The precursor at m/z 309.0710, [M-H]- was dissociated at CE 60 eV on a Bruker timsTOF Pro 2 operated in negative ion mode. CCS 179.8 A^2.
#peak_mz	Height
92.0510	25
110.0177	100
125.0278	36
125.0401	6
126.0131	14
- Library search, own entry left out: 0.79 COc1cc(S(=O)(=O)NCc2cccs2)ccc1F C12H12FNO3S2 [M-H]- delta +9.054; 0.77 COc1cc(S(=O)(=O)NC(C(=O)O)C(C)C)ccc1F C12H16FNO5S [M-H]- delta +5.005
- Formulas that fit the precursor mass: C10H19F4O2PS (+1.1 ppm), C14H15FN2O3S (-1.5 ppm), C9H18N4O4S2 (+4.3 ppm), C9H10F4N6O2 (-6.0 ppm); 66 CHNOPSFCl formulas within 10 ppm
- What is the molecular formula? C14H15FN2O3S
- Top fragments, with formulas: 110.0177 C6H3FO-; 92.0510 C6H6N-
- Anyone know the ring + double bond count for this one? 8
- Which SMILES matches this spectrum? COc1ccc(S(=O)(=O)NCCc2cccnc2)cc1F
- Name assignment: 3-fluoro-4-methoxy-N-[2-(pyridin-3-yl)ethyl]benzene-1-sulfonamide
